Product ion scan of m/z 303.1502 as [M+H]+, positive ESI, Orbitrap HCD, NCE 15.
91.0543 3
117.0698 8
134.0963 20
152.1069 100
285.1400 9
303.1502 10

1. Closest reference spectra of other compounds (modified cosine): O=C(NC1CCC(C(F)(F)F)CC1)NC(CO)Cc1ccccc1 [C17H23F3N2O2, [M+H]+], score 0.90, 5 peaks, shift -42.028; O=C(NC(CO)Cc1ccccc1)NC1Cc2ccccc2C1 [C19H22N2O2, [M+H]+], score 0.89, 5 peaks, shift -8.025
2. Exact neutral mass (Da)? 302.1431
3. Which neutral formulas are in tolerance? C17H19FN2O2 (-0.4 ppm), C14H23ClF4 (+1.6 ppm), C20H18N2O (+3.3 ppm), C11H25Cl2FN4 (-3.7 ppm); 16 CHNOPSFCl formulas within 5 ppm
4. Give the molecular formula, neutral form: C17H19FN2O2
5. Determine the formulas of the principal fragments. 285.1400 C17H18FN2O+; 152.1069 C9H14NO+; 134.0963 C9H12N+
